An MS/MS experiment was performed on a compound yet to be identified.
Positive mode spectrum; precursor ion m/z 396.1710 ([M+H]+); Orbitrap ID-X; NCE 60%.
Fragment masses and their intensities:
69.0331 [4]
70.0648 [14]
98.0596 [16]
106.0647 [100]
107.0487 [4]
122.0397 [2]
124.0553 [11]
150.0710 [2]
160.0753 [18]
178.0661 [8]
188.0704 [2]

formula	C22H22FN3O3
smiles	O=C(Nc1ccc(CN2CCCC2=O)cc1)C1CC(=O)N(c2ccccc2F)C1
